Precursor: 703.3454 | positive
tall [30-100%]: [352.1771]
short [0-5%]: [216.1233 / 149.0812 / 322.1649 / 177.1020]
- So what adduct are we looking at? [2M+H]+
- Elemental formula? C19H21N5O2
- Enter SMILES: CCc1nnc2ccc(N3CCCC3c3ccc4c(c3)OCCO4)nn12
- Instrument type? Bruker timsTOF Pro 2
- Which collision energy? 60 eV
- CCS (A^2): 289.6
